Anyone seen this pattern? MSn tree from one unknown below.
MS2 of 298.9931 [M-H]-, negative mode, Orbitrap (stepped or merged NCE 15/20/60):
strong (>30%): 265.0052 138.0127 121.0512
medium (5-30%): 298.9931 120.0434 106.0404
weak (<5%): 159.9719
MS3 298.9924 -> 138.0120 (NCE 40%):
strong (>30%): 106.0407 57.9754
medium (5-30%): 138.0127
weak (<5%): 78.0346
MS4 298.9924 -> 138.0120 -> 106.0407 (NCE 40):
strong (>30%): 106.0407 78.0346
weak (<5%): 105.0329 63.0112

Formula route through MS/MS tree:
C11H9Cl2N4S- -(C4H4ClN3S)-> C7H5ClN-
{"formula": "C11H10Cl2N4S", "smiles": "Cc1cc2n(n1)SC(Nc1cc(Cl)ccc1Cl)N2"}
